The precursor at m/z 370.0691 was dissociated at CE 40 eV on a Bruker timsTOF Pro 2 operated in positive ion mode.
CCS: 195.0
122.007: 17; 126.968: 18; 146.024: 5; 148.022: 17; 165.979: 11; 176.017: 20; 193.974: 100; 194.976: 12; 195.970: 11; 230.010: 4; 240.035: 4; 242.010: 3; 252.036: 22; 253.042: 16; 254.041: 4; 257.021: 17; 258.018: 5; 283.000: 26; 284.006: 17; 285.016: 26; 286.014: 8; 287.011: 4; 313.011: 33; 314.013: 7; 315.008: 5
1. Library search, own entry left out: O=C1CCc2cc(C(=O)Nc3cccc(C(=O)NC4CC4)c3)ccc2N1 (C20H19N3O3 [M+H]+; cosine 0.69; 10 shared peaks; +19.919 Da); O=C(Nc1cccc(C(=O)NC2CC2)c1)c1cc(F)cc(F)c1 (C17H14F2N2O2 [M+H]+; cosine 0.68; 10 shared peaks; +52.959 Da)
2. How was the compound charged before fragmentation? [M+H]+
3. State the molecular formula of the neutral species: C18H15N3O2S2
4. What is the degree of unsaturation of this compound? 13
5. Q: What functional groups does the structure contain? amide, benzene ring, thiophene, thiazole
6. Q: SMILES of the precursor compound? O=C(NC1CC1)c1cccc(NC(=O)c2csc(-c3cccs3)n2)c1
